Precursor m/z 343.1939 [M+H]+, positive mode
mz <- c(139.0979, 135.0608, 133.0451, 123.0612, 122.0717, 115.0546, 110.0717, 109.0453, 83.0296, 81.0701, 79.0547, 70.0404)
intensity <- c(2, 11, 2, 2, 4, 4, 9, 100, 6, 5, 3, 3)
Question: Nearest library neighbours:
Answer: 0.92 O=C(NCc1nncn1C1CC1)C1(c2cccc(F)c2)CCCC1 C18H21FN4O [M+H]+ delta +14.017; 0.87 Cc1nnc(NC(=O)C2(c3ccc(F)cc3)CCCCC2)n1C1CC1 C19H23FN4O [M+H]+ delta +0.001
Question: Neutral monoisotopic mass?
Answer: 342.1856
Question: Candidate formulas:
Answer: C16H32F2OS2 (+1.1 ppm), C19H23FN4O (+3.0 ppm), C19H31FS2 (+4.4 ppm), C15H29ClF2N2O2 (-5.7 ppm), C15H32Cl2N2O2 (+7.4 ppm); 40 CHNOPSFCl formulas within 10 ppm
Question: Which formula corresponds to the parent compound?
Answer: C19H23FN4O
Question: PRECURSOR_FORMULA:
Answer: C19H24FN4O+
Question: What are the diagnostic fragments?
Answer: 109.0453 = fluorobenzyl
Question: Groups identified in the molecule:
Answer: amide; benzene ring; aryl fluoride
Question: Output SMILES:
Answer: O=C(NCc1nncn1C1CC1)C1(c2cccc(F)c2)CCCCC1
Question: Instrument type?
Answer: Bruker timsTOF Pro 2
Question: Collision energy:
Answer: 60 eV
Question: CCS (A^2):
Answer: 181.9
